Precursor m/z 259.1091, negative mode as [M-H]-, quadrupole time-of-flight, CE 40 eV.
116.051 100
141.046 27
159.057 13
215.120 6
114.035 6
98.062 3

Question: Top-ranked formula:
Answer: C14H16N2O3
Question: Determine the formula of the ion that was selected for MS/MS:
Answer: C14H15N2O3-
Question: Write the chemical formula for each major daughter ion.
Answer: 159.057 C9H7N2O-, 141.046 C9H5N2-, 116.051 C8H6N-
Question: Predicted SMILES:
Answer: CC(CCC(=O)O)NC(=O)c1cccc2cc[nH]c12
